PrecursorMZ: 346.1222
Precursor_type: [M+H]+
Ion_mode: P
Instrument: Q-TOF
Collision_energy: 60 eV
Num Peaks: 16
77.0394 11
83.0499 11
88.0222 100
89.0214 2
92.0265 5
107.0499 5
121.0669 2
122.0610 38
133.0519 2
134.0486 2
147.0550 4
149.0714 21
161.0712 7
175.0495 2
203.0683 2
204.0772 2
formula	C17H19N3O3S
smiles	COc1ccc(-c2noc(C3CSCN3C(=O)C3CCC3)n2)cc1
